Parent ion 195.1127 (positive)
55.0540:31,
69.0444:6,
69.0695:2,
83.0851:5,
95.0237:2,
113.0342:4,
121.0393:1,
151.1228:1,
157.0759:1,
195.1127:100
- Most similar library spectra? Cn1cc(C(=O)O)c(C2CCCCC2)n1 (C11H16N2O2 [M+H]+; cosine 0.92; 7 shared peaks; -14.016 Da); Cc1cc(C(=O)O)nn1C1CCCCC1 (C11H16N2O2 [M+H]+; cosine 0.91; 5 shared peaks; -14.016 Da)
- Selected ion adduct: [M+H]+
- So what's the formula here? C10H14N2O2
- What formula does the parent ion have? C10H15N2O2+
- Annotation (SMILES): O=C(O)c1cn[nH]c1C1CCCCC1
- MS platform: Orbitrap ID-X
- Collision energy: stepped or merged NCE 20/45/60
